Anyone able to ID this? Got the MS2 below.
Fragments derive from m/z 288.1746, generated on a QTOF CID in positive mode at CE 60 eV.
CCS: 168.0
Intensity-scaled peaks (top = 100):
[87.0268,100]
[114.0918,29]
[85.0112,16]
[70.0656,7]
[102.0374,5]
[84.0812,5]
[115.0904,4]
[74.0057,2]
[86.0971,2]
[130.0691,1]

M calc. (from [M+H]+): 288.1746 - 1.0073 = 287.1673 Da
Within 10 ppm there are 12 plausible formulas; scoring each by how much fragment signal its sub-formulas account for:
C11H19F2N7 +1.1 ppm, 27%
C13H25N3O2S +2.0 ppm, 98%
C15H23F2NO2 -8.2 ppm, 36%
Under C13H25N3O2S, m/z 87.0268 reads as C4H7S+; under C15H23F2NO2 it has no valid formula.
Of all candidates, C13H25N3O2S explains the product ions best (+2.0 ppm, RDBE 3).
Interpreting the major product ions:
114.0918 C6H12NO+, loss of C7H14N2OS
102.0374 C4H8NS+, loss of C9H18N2O2
87.0268 C4H7S+, loss of C9H19N3O2
85.0112 C4H5S+, loss of C9H21N3O2
70.0656 C4H8N+, loss of C9H18N2O2S
Parts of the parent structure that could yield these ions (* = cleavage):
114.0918 *CCN1CCOCC1
102.0374 *N(*)C1CCSC1
87.0268 *C1CCSC1
85.0112 *C1CCSC1
The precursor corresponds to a C13H25N3O2S species with structure CCNC(=O)N(CCN1CCOCC1)C1CCSC1.
